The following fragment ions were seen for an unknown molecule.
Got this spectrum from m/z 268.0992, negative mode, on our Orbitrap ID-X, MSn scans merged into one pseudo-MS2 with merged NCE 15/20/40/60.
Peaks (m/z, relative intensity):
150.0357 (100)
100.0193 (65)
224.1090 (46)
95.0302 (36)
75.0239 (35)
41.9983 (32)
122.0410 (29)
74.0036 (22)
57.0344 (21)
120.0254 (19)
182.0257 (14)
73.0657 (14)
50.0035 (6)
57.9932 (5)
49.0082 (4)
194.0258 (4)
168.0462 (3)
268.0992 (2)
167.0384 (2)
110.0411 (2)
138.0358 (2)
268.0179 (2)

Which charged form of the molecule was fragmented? [M-H]-. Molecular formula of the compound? C13H16FNO4. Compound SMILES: CC(C)(C)OC(=O)NC(C(=O)O)c1cccc(F)c1.
